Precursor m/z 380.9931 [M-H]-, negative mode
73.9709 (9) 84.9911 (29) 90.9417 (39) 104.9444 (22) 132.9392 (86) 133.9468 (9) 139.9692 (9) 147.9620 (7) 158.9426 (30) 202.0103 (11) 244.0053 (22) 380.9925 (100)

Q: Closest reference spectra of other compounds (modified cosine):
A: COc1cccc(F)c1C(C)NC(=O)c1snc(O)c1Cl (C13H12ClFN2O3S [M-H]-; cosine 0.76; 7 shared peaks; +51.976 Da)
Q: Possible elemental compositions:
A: C13H10ClF3N2O4S (+0.5 ppm), C9H17ClFN2O5PS2 (+3.8 ppm), C12H13F2N2O4PS2 (-4.9 ppm), C10H9Cl2F5N4O2 (-5.0 ppm), C10H8F2N4O8S (-7.1 ppm); 207 CHNOPSFCl formulas within 10 ppm
Q: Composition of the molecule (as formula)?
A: C13H10ClF3N2O4S
Q: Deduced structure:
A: COc1cccc(OC(F)(F)F)c1CNC(=O)c1snc(O)c1Cl
Q: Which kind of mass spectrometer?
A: Bruker timsTOF Pro 2
Q: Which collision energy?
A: 40 eV
Q: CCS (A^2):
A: 179.8
